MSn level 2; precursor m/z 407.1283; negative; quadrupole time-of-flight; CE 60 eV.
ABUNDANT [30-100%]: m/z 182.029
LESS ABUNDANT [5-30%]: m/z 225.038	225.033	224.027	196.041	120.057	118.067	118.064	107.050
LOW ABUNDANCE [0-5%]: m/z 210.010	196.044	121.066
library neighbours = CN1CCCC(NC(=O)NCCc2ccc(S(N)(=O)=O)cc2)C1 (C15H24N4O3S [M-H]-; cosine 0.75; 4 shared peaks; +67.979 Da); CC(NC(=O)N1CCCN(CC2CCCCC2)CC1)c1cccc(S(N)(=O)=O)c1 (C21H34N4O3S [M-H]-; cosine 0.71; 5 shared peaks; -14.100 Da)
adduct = [M+HCOO]-
formula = C18H22N2O4S
groups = amide; methoxy; sulfonamide; benzene ring
smiles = O=C(Cc1ccc(C)c(OC)c1)NC(C)c1cccc(S(N)(=O)=O)c1
